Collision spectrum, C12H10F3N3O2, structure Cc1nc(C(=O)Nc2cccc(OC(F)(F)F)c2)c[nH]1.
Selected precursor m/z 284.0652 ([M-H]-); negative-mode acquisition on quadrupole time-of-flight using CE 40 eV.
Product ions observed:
+++, above 30% of base peak: 84.9908 [CF3O-], 81.0464 [C4H5N2-]
++, 5-30%: 176.0335 [C7H5F3NO-]
+, below 5%: 158.0477
CCS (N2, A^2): 160.4
